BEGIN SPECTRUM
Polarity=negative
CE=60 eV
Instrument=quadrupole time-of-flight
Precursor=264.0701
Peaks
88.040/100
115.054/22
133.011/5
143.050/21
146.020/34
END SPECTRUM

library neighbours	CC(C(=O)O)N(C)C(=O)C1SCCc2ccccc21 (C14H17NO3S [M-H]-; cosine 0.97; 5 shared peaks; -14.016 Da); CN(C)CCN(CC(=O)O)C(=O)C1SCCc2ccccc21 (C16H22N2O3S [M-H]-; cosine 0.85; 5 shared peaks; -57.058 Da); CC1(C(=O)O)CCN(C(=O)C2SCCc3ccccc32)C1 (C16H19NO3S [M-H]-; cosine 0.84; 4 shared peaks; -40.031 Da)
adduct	[M-H]-
candidate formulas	C7H14F3NO6 (+0.2 ppm), C13H15NO3S (+0.4 ppm), C10H14ClF2N3O (-7.4 ppm); 21 CHNOPSFCl formulas within 10 ppm
formula	C13H15NO3S
smiles	CN(CC(=O)O)C(=O)C1SCCc2ccccc21
